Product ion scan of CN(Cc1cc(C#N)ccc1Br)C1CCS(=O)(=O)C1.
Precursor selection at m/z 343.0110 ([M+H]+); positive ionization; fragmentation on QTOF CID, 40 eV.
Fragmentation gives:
114.0342=0.05 "C8H4N+"
115.0420=0.17 "C8H5N+"
148.0434=0.02 "C5H10NO2S+"
193.9605=1.00 "C8H5BrN+"
